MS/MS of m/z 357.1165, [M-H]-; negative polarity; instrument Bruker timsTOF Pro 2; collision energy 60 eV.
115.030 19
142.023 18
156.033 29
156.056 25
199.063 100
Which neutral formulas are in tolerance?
C14H21F3O7 (-0.5 ppm), C18H16F2N4O2 (-1.0 ppm), C13H14N10O3 (-3.5 ppm), C12H20F6O5 (+6.4 ppm), C17H24Cl2N2O2 (+6.4 ppm); 92 CHNOPSFCl formulas within 10 ppm
Identify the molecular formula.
C18H16F2N4O2
Please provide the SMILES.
COc1ccc(C(F)(F)C(=O)Nc2cccc(-c3n[nH]c(C)n3)c2)cc1
